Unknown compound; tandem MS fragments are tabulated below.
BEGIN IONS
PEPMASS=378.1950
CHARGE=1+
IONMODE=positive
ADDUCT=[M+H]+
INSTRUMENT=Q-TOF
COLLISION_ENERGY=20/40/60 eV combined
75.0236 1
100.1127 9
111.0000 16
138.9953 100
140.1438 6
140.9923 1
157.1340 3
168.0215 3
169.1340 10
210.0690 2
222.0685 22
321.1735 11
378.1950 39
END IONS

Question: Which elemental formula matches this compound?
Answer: C20H28ClN3O2
Question: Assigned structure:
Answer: CCC1(CC)CNC(=O)C1NC1CCN(C(=O)c2ccccc2Cl)CC1
